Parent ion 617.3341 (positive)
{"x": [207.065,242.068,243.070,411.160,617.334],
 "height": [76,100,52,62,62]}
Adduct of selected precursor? [M+Na]+. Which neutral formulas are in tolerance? C31H43FN8O3 (+1.1 ppm), C31H52ClN4O3P (-2.8 ppm), C35H56Cl2OS (+3.3 ppm); 152 CHNOPSFCl formulas within 5 ppm. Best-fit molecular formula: C31H43FN8O3. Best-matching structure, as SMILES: NCCOCCOCCNC(=O)Cc1ccc(Nc2nc(NCc3ccc(F)cc3)nc(NCC3CCCCC3)n2)cc1. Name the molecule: AP-III-a4. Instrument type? Orbitrap ID-X. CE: 20% (normalized).
